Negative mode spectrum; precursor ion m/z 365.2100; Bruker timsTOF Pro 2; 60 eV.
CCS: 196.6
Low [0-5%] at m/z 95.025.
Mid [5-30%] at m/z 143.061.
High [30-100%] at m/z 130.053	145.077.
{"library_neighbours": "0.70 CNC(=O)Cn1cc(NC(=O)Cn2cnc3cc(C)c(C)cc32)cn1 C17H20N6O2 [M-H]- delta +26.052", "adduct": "[M-H]-", "neutral_mass": "366.2168", "candidate_formulas": "C17H35O6P (+0.4 ppm), C20H26N6O (+1.3 ppm), C19H36ClFOS (+3.6 ppm), C24H30O3 (-6.1 ppm), C21H31FO4 (-9.2 ppm); 38 CHNOPSFCl formulas within 10 ppm", "formula": "C20H26N6O", "smiles": "CCc1nc2ccccc2n1C1CCN(C(=O)Nc2cn(C)nc2C)CC1", "name": "N-(1,3-dimethyl-1H-pyrazol-4-yl)-4-(2-ethyl-1H-1,3-benzodiazol-1-yl)piperidine-1-carboxamide"}
